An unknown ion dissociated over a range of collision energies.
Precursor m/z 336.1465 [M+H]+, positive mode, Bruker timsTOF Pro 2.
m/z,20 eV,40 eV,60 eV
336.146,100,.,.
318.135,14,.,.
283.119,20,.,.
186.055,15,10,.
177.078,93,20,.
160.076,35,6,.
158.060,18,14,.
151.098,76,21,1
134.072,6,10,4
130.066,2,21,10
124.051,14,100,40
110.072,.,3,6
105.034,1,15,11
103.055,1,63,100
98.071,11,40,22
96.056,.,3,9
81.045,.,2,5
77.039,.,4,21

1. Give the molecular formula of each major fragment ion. 318.135 C18H16N5O+; 283.119 C15H15N4O2+; 186.055 C11H8NO2+; 177.078 C8H9N4O+; 160.076 C10H10NO+; 158.060 C10H8NO+; 151.098 C7H11N4+; 130.066 C9H8N+
2. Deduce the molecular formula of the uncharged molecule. C18H17N5O2
3. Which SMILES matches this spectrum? O=C(Cc1coc(-c2ccccc2)n1)Nc1cc(C)nn1CCC#N
